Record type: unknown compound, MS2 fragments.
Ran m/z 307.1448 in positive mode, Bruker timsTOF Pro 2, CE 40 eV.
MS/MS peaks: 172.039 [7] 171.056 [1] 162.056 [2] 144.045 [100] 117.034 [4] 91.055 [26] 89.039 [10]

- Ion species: [M+H]+
- Molecular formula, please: C19H18N2O2
- Which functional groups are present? amide; benzene ring; pyridine
- Translate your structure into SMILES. CC(CNC(=O)c1cc2ccccc2c(=O)[nH]1)c1ccccc1
